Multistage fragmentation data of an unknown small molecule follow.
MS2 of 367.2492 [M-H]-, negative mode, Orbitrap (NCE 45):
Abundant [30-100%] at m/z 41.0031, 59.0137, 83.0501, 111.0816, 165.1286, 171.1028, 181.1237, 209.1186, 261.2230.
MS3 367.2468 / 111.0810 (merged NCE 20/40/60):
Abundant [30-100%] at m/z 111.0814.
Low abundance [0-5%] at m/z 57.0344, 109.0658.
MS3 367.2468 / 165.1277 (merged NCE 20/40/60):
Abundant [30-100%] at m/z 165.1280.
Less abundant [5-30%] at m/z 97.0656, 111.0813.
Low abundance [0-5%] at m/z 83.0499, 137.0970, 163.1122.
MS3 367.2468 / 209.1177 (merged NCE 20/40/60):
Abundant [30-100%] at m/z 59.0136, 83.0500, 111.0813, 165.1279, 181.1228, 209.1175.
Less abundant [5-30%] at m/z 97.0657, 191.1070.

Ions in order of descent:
C21H35O5-, minus C14H24O4 gives C7H11O-
C21H35O5-, minus C10H18O4 gives C11H17O-
C21H35O5-, minus C9H18O2 gives C12H17O3-
1. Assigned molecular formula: C21H36O5
2. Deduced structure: CCCCCC(C)(O)C=CC1C(O)CC(O)C1CC=CCCCC(=O)O
3. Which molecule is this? Carboprost
